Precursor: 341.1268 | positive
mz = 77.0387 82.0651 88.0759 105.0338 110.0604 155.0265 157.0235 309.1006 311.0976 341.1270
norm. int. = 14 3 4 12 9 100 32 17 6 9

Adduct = [M+H]+
Neutral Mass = 340.1190
Formula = C16H21ClN2O4
Fragments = 309.1006 C15H18ClN2O3+, 155.0265 C8H8ClO+, 110.0604 C6H8NO+, 105.0338 C7H5O+, 77.0387 C6H5+
Neutral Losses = CH4O (methanol) to 309.1006
Smiles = COCCN1CC(C(=O)NCc2ccc(OC)c(Cl)c2)CC1=O
Instrument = Bruker timsTOF Pro 2
Collision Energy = stepped 20/40/60 eV
Ccs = 178.4
